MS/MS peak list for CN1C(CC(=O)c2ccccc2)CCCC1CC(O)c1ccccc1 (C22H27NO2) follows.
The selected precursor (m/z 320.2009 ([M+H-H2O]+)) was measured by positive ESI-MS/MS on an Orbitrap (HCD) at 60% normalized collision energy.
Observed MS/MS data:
x = 109.0880 | h = 186; x = 105.0331 | h = 462; x = 96.0803 | h = 999;
x = 91.0538 | h = 462
